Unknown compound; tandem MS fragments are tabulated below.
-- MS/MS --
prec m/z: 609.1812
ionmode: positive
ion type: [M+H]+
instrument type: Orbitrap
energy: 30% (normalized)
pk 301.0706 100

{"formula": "C28H32O15", "rdbe": "13", "smiles": "COc1ccc(-c2cc(=O)c3c(O)cc(OC4OC(CO)C(O)C(O)C4OC4OC(C)C(O)C(O)C4O)cc3o2)cc1O", "name": "Neodiosmin", "main_genus": "Citrus"}
